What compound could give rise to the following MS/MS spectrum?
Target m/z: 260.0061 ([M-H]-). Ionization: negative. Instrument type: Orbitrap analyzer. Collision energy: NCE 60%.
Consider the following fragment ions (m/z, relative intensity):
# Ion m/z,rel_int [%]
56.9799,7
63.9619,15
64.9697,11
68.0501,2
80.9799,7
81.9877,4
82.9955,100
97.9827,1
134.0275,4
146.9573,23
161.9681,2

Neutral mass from [M-H]-: 260.0061 + 1.0073 = 261.0134 Da.
16 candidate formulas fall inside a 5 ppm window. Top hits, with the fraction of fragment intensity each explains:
C7H11ClF2NO3P +0.2 ppm, 75%
C7H5F2N5O2S +0.7 ppm, 83%
C8H9FN3O2PS -1.3 ppm, 86%
C9H11NO4S2 +1.6 ppm, 100%
C6H12FNO5S2 -2.7 ppm, 96%
Result: C9H11NO4S2 explains the most MS/MS signal at +1.6 ppm, RDBE 5.
Major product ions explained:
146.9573 C4H3O2S2-, loss of C5H7NO2
82.9955 C4H3S-, loss of C5H7NO4S
80.9799 C4HS-, loss of C5H9NO4S
64.9697 HO2S-, loss of C9H9NO2S
63.9619 O2S-, loss of C9H10NO2S
These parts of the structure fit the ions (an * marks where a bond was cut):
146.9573 *c1cc(S(*)(=O)=O)cs1
82.9955 *c1csc(*)c1
80.9799 *c1csc(*)c1
The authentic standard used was 4-(Pyrrolidin-1-ylsulfonyl)thiophene-2-carboxylic acid, C9H11NO4S2, SMILES O=C(O)c1cc(S(=O)(=O)N2CCCC2)cs1.
What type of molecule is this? Thiophenes / Thiophene carboxylic acids and derivatives
